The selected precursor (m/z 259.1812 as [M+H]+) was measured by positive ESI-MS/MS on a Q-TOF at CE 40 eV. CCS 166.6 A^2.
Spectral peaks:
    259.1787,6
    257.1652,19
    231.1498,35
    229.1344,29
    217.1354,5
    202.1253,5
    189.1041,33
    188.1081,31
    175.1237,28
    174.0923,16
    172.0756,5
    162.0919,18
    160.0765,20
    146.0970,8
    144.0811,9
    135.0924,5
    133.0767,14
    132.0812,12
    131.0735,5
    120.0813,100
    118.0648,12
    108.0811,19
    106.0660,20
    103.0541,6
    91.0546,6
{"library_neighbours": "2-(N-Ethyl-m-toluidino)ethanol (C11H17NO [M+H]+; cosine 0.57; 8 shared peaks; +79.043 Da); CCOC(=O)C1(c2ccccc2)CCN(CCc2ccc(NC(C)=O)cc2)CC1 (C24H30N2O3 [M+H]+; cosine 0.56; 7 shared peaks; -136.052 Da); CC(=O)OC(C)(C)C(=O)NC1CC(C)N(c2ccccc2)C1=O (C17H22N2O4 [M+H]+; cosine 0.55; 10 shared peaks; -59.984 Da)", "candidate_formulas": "C16H22N2O (+2.8 ppm), C14H27O2P (-3.7 ppm), C6H20F2N8O (+4.3 ppm), C11H22F4N2 (+7.8 ppm); 7 CHNOPSFCl formulas within 10 ppm", "formula": "C16H22N2O", "fragments": "231.1498 C14H19N2O+, 229.1344 C14H17N2O+, 189.1041 C11H13N2O+, 188.1081 C12H14NO+, 175.1237 C11H15N2+, 160.0765 C10H10NO+, 120.0813 C8H10N+, 106.0660 C7H8N+", "smiles": "CCCN1Cc2cccc(NC(=O)C3CCC3)c2C1", "name": "N-(2-propyl-2,3-dihydro-1H-isoindol-4-yl)cyclobutanecarboxamide"}
